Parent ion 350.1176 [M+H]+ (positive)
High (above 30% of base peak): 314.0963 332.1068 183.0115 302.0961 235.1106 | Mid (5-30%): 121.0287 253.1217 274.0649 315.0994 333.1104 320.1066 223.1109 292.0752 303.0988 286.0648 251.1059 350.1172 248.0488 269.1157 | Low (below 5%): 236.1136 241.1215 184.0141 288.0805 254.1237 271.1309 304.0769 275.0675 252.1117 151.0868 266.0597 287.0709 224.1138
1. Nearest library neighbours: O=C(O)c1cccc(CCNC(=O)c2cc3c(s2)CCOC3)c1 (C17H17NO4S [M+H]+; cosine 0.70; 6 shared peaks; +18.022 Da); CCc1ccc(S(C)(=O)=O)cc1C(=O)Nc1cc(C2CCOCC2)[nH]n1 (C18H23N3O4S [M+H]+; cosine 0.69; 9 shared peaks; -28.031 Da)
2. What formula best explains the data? C16H19N3O4S
3. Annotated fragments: 332.1068 C16H18N3O3S+, 314.0963 C16H16N3O2S+, 183.0115 C8H7O3S+
4. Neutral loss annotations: H2O (water) to 332.1068; H4O2 (two waters) to 314.0963
5. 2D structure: O=S(C)(=O)c1ccc(C(=O)Nc2cc(C3CCOCC3)[nH]n2)cc1
6. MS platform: Bruker timsTOF Pro 2
7. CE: 40 eV
8. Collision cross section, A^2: 193.2
